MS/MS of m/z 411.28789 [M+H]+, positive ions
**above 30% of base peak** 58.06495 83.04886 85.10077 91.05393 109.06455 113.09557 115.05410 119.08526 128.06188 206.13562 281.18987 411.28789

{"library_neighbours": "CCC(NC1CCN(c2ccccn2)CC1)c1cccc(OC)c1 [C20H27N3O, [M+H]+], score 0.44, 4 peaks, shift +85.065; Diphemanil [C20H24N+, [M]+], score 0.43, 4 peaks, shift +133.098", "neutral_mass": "410.2821", "candidate_formulas": "C20H35FN6O2 (+0.1 ppm), C21H43ClO5 (+1.7 ppm), C15H36ClFN10 (+2.2 ppm), C27H38O3 (-3.6 ppm); 19 CHNOPSFCl formulas within 5 ppm", "formula": "C27H38O3", "precursor_ion": "C27H39O3+", "class": "Steroids and steroid derivatives / Steroid esters", "smiles": "C1CC2(C)C(CCC2(C#C)OC(=O)CCCCCC)C2CCC3=CC(=O)CCC3C12", "name": "norethisteroneenanthate", "instrument": "Orbitrap ID-X, MSn scans merged into one pseudo-MS2", "collision_energy": "stepped or merged NCE 20/30/40/60"}
